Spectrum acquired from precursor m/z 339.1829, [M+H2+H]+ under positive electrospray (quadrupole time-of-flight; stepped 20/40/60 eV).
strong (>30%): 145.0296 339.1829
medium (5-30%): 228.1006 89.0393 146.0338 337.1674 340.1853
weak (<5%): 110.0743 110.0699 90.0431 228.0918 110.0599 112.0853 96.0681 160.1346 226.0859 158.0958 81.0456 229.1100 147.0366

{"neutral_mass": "336.1586", "formula": "C19H20N4O2", "fragments": "145.0296 C9H5O2+; 110.0699 C5H8N3+; 89.0393 C7H5+", "rdbe": "12", "smiles": "CN(c1cccnn1)C1CCN(C(=O)c2cc3ccccc3o2)CC1"}
